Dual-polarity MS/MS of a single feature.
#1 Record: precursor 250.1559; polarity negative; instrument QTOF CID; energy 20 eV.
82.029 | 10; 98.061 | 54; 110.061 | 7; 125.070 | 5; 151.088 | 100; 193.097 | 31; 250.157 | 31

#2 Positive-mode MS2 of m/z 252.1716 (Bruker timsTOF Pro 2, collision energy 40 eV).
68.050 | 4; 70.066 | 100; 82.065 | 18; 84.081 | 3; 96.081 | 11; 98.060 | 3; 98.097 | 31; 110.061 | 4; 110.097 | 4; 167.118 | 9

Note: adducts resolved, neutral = 251.1632 from 250.1559 as [M-H]-, 251.1643 from 252.1716 as [M+H]+.
Formula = C13H21N3O2
Fragments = from the [M+H]+ precursor, 167.118 C9H15N2O+; 98.097 C6H12N+; 96.081 C6H10N+; 82.065 C5H8N+; 70.066 C4H8N+
Smiles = O=C(CN(CC(=O)NC1CC1)C1CC1)NC1CC1
